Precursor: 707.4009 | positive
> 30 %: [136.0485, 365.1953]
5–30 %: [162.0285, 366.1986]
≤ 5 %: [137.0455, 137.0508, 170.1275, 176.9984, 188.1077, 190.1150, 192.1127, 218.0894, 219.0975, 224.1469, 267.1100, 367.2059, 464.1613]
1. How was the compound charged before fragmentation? [2M+Na]+
2. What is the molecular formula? C19H26N4O2
3. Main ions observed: 365.1953 C19H26N4NaO2+, 162.0285 C5H5N3NaO2+, 136.0485 C4H7N3NaO+
4. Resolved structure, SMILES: CC(NC(=O)NC1CC(c2ccccc2)C1)c1nc(C(C)(C)C)no1
5. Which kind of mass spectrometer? Bruker timsTOF Pro 2
6. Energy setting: 60 eV
7. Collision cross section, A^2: 266.0
